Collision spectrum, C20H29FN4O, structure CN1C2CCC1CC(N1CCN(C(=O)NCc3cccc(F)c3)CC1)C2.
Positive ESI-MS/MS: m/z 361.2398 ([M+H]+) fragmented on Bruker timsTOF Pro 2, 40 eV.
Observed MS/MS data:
98.097; I=21,
113.108; I=3,
124.113; I=100,
210.198; I=14,
264.152; I=3,
361.241; I=17
